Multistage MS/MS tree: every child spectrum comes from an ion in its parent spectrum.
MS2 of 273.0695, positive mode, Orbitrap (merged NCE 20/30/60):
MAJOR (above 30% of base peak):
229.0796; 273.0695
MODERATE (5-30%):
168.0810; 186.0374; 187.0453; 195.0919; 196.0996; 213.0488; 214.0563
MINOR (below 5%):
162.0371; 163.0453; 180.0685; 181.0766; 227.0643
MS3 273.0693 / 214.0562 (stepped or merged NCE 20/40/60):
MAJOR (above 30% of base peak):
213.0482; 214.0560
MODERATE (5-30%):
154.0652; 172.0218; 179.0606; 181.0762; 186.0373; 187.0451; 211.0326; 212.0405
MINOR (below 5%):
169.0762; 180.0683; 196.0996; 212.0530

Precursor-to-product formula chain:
C14H13N2O2S+, minus C2H3O2 gives C12H10N2S+
Which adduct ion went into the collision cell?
[M+H]+
What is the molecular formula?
C14H12N2O2S
Output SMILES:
OC(=O)c1sc2nc(C)cc(C)c2c1-n1cccc1
What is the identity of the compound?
4,6-dimethyl-3-(1H-pyrrol-1-yl)thieno[2,3-b]pyridine-2-carboxylic acid
